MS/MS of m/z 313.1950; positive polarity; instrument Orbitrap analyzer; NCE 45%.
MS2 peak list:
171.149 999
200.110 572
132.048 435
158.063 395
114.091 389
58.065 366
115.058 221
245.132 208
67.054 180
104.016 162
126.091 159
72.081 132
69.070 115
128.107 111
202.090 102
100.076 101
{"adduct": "[M+H]+", "formula": "C16H28N2O2S", "smiles": "O=C(CSC1CCCC1)N1CCCN(C2CCOC2)CC1"}
